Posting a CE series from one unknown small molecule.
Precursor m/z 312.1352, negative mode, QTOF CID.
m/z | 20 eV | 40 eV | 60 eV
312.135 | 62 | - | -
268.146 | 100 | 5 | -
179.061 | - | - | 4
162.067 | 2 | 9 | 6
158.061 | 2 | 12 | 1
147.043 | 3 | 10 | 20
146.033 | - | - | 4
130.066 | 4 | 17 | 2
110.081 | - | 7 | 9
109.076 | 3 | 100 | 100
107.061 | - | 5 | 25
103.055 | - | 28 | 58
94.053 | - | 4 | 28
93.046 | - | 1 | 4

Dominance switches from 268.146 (C16H18N3O-) to 109.076 (C6H9N2-) across the collision energy range.
Adduct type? [M-H]-. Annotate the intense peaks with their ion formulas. 268.146 C16H18N3O-; 158.061 C10H8NO-; 130.066 C9H8N-; 109.076 C6H9N2-; 107.061 C6H7N2-; 103.055 C8H7-. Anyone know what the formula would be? C17H19N3O3. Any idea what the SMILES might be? Cc1nn(C)c(C)c1C(=O)N1CCc2cccc(C(=O)O)c2C1. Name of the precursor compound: 2-(1,3,5-trimethyl-1H-pyrazole-4-carbonyl)-1,2,3,4-tetrahydroisoquinoline-8-carboxylic acid.
